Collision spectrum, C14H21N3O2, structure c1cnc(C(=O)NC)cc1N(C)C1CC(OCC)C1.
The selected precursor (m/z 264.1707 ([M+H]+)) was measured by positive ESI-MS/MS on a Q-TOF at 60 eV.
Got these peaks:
| m/z | rel. int. | ion |
|---|---|---|
| 77.0396 | 456 |  |
| 79.0553 | 251 | C6H7+ |
| 80.0503 | 195 | C5H6N+ |
| 91.0421 | 204 | C6H5N+ |
| 92.0383 | 107 | C5H4N2+ |
| 92.0497 | 139 | C6H6N+ |
| 93.0586 | 154 | C6H7N+ |
| 104.0511 | 126 | C7H6N+ |
| 105.0575 | 159 | C7H7N+ |
| 106.0657 | 432 |  |
| 107.0607 | 310 | C6H7N2+ |
| 117.0582 | 114 | C8H7N+ |
| 118.0540 | 999 | C7H6N2+ |
| 131.0611 | 125 | C8H7N2+ |
| 132.0684 | 336 | C8H8N2+ |
| 133.0773 | 657 | C8H9N2+ |
